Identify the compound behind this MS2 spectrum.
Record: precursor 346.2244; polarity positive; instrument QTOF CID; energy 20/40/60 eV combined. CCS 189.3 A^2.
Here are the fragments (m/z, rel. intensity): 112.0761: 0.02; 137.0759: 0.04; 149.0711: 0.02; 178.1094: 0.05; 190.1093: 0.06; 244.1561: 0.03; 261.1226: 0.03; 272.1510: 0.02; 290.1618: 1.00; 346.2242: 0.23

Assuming [M+H]+, subtracting the adduct gives 346.2244 - 1.0073 = 345.2171 Da for the neutral.
Against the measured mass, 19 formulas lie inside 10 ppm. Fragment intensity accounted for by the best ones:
C18H27N5O2 +1.9 ppm, 97%
C16H32N3O3P -2.9 ppm, 93%
C17H32ClN3O2 -3.4 ppm, 95%
C17H31NO6 +5.8 ppm, 95%
No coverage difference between C18H27N5O2 and C17H31NO6 was observed; formula = C18H27N5O2 (+1.9 ppm, RDBE 8).
What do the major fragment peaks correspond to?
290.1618 C14H20N5O2+, loss of butene (C4H8)
244.1561 C13H18N5+, loss of C5H10O2
190.1093 C9H12N5+, loss of C9H16O2
178.1094 C8H12N5+, loss of C10H16O2
Fragments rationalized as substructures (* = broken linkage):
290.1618 *OC(=O)C1CCN(c2cc(CCC)nc3ncnn23)CC1
244.1561 *C1CCN(c2cc(CCC)nc3ncnn23)CC1
178.1094 *N(*)c1cc(CCC)nc2ncnn12
Assigned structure CCCc1cc(N2CCC(C(=O)OC(C)(C)C)CC2)n2ncnc2n1; molecular formula C18H27N5O2.
